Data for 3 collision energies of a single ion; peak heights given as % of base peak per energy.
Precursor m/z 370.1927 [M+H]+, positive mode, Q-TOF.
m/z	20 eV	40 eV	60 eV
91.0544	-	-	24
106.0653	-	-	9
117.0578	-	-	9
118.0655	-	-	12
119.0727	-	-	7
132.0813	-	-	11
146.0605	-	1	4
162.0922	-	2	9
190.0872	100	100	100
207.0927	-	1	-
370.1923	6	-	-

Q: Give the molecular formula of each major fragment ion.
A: 190.0872 C11H12NO2+; 132.0813 C9H10N+; 118.0655 C8H8N+
Q: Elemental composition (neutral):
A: C21H24FN3O2
Q: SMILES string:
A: O=C(c1ccc(N2CCOCC2)cc1)N1CCN(c2ccccc2F)CC1
Q: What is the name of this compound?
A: 4-{4-[4-(2-fluorophenyl)piperazine-1-carbonyl]phenyl}morpholine
